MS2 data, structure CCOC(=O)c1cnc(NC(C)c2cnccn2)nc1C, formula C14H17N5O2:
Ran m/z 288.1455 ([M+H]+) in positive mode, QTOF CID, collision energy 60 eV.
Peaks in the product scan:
66.0351: 5, 70.0296: 2, 78.0350: 2, 79.0302: 70, 80.0506: 25, 81.0459: 15, 84.0459: 3, 93.0456: 3, 94.0294: 12, 95.0246: 11, 106.0533: 14, 107.0610: 100, 108.0580: 31, 112.0398: 3, 136.0514: 50, 154.0618: 18
Ion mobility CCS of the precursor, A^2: 167.4
